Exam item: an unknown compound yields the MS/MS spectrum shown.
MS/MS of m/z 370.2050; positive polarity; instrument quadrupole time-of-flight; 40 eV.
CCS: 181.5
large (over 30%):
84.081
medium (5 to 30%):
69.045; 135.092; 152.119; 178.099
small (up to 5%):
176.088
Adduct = [M+H]+
Formula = C20H24FN5O
Smiles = n1(C)cc(CCNC(=O)N2CCCCC2c2ncc[nH]2)c2ccc(F)cc21
Name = N-[2-(6-fluoro-1-methyl-1H-indol-3-yl)ethyl]-2-(1H-imidazol-2-yl)piperidine-1-carboxamide
